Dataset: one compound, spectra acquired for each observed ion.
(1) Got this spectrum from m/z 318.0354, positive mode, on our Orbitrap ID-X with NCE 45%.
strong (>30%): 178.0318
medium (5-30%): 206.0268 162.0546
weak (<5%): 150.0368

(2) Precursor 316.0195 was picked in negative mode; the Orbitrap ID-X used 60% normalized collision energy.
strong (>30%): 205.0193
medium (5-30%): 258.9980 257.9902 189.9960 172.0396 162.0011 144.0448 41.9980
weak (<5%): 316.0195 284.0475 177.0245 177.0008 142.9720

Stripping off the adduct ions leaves 317.0281 from 318.0354 as [M+H]+, 317.0268 from 316.0195 as [M-H]-.
Formula: C16H12ClNO2S. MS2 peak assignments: from the [M+H]+ precursor, 206.0268 C10H8NO2S+, 178.0318 C9H8NOS+, 162.0546 C9H8NO2+, 150.0368 C8H8NS+. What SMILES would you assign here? Cn1c(=O)c(Sc2ccc(Cl)cc2)c(O)c2ccccc21.
